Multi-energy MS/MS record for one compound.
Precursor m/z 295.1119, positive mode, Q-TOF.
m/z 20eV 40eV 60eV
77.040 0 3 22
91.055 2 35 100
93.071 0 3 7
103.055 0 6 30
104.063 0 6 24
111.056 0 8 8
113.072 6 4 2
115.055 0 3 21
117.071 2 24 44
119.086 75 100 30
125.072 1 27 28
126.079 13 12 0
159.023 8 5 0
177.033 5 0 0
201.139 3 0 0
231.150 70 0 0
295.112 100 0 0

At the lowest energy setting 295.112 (C14H19N2O3S+) is the base peak; at the highest, 91.055 (C7H7+) is.
Q: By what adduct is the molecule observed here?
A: [M+H]+
Q: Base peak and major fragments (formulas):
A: 119.086 C9H11+; 117.071 C9H9+; 104.063 C8H8+; 103.055 C8H7+; 91.055 C7H7+; 77.040 C6H5+
Q: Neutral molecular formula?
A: C14H18N2O3S
Q: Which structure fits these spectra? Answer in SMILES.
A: Cc1ccc(CCS(=O)(=O)c2ncc(CO)n2C)cc1
